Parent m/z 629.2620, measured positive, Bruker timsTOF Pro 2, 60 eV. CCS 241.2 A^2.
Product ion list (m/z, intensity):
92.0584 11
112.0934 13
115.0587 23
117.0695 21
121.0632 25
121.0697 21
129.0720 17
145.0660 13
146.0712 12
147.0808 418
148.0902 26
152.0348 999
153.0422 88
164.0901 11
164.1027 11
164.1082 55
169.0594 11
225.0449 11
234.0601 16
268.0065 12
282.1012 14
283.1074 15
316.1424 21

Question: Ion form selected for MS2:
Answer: [2M+H]+
Question: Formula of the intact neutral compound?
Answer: C17H18N2O4
Question: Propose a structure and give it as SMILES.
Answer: COc1cccc(C2CC2NC(=O)c2c[nH]c(=O)cc2OC)c1
